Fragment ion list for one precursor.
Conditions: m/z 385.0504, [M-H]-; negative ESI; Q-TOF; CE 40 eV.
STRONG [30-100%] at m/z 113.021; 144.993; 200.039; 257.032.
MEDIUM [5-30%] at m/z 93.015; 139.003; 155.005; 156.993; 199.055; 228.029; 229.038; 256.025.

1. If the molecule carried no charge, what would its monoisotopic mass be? 386.0570
2. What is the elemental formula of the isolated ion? C16H15F2N2O3S2-
3. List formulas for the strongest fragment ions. 228.029 C13H7FNS-; 200.039 C8H10NO3S-; 156.993 C7H3F2S-; 139.003 C7H4FS-
4. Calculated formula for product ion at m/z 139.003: C7H4FS-
5. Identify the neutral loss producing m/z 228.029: C3H8FNO3S
6. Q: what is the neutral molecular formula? C16H16F2N2O3S2
7. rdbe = 9
8. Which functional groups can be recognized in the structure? amide, sulfonamide, thioether, benzene ring, aryl fluoride
9. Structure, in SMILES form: CN(C)S(=O)(=O)c1cccc(NC(=O)CSc2ccc(F)cc2F)c1
